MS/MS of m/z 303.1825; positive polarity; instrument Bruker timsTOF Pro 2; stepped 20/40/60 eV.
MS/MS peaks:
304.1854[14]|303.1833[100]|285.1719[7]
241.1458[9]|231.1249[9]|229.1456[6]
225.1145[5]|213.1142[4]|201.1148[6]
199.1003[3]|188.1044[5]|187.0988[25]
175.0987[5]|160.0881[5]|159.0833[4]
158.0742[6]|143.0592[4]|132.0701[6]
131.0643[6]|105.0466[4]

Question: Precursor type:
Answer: [M+H]+
Question: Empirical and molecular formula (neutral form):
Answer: C16H22N4O2
Question: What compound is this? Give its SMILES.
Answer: Cc1cnn(-c2cccc(N3CC(CO)OC(C)(C)C3)n2)c1
